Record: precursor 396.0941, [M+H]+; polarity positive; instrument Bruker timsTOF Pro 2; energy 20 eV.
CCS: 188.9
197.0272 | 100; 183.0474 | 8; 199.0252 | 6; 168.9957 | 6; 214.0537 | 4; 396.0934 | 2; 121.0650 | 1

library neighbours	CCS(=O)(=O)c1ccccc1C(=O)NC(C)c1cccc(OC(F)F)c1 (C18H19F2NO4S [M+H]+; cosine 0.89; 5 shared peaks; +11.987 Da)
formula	C18H21NO5S2
fragments	197.0272 C9H9O3S+, 183.0474 C9H11O2S+, 168.9957 C7H5O3S+
smiles	CCS(=O)(=O)c1ccccc1C(=O)NC(C)c1ccc(S(C)(=O)=O)cc1
name	2-(ethanesulfonyl)-N-[1-(4-methanesulfonylphenyl)ethyl]benzamide
